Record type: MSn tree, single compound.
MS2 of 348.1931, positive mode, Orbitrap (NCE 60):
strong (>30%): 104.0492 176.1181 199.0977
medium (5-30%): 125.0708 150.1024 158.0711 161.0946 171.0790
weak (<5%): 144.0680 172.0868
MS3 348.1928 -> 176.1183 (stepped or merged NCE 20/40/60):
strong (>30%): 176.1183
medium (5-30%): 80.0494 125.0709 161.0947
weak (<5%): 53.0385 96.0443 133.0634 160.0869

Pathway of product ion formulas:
C19H22N7+ -(C9H8N4)-> C10H14N3+
adduct	[M+H]+
formula	C19H21N7
smiles	CCc1cnc(N2CCN(c3ccc(-c4ccncc4)nn3)CC2)nc1
